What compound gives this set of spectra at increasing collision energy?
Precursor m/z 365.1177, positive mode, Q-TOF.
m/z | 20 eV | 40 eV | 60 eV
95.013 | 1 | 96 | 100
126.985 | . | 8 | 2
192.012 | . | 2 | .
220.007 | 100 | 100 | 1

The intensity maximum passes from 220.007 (C10H6NO3S+) at low energy to 95.013 (C5H3O2+) at high energy.
1. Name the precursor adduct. [M+H]+
2. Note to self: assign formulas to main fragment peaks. 220.007 C10H6NO3S+, 95.013 C5H3O2+
3. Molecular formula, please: C17H20N2O5S
4. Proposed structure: COC(=O)C(CC(C)C)NC(=O)c1ccc(NC(=O)c2ccco2)s1
